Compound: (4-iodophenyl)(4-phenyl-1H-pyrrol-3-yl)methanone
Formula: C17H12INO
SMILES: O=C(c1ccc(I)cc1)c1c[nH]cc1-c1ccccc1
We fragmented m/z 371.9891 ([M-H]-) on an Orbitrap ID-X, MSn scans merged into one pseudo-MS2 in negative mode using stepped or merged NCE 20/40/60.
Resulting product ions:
productMz = { 126.9048, 371.9888, 245.0845, 218.0611, 244.0766, 79.0189, 53.0031 };
intensity = { 100, 33, 12, 8, 6, 5, 5 };
assignment = ["I-", "C17H11INO-", "C17H11NO-", "", "C17H10NO-", "C5H3O-", ""]
